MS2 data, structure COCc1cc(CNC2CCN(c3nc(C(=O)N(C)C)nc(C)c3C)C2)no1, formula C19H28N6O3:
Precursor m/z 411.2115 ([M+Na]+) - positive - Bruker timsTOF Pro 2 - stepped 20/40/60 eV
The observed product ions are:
- 175.097;9
- 276.180;11
- 298.164;100
- 299.157;4
- 411.213;53
